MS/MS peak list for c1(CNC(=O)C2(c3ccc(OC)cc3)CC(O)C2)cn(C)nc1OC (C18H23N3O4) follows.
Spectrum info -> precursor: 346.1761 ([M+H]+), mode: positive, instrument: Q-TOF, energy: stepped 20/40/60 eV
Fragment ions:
+ [<5%] | 149.097 [C10H13O+]	216.103 [C13H14NO2+]	121.065 [C8H9O+]	97.076 [C5H9N2+]
++ [5-30%] | 98.049 [C4H6N2O+]
+++ [>30%] | 125.071 [C6H9N2O+]	113.072 [C5H9N2O+]
CCS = 186.0
